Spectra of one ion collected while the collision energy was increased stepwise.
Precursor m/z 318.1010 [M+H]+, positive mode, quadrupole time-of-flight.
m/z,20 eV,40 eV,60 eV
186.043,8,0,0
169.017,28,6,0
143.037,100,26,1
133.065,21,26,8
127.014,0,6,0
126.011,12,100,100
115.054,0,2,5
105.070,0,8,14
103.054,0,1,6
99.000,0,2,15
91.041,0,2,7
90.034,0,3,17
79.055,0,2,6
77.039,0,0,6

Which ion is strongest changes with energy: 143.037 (C6H8ClN2+) at the low end, 126.011 (C6H5ClN+) at the high end.
{"fragments": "169.017 C7H6ClN2O+; 143.037 C6H8ClN2+; 133.065 C9H9O+; 126.011 C6H5ClN+; 105.070 C8H9+; 90.034 C6H4N+", "formula": "C16H16ClN3O2", "smiles": "O=C(NCc1ccc(Cl)cn1)NC1c2ccccc2CC1O"}
